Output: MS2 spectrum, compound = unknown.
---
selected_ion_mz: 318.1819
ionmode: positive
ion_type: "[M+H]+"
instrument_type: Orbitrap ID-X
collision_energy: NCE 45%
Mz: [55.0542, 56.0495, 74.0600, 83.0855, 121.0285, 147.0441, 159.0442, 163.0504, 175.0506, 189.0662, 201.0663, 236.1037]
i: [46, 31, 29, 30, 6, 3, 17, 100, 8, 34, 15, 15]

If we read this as [M+H]+, the neutral should be 318.1819 - 1.0073 = 317.1746 Da.
12 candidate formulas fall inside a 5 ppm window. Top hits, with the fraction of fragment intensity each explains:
C10H23N9OS 0.0 ppm, 45%
C8H25FN7O3P +1.8 ppm, 62%
C17H23N3O3 +2.2 ppm, 100%
Since C17H23N3O3 explains more fragment intensity than any rival, it was chosen (+2.2 ppm, RDBE 8).
Top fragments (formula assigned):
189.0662 C10H9N2O2+, loss of C7H15NO
163.0504 C8H7N2O2+, loss of C9H17NO
159.0442 C10H7O2+, loss of C7H17N3O
83.0855 C6H11+, loss of C11H13N3O3
74.0600 C3H8NO+, loss of C14H16N2O2
56.0495 C3H6N+, loss of C14H18N2O3
55.0542 C4H7+, loss of C13H17N3O3
Suggested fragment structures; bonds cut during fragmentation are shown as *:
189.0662 *C(*)COc1ccc(-c2nnco2)cc1
163.0504 *Oc1ccc(-c2nnco2)cc1
83.0855 *C1CCCCC1
74.0600 *CC(O)CN*
Conclusion: 1-(cyclohexylamino)-3-[4-(1,3,4-oxadiazol-2-yl)phenoxy]propan-2-ol, C17H23N3O3, OC(CNC1CCCCC1)COc1ccc(-c2nnco2)cc1.
Closely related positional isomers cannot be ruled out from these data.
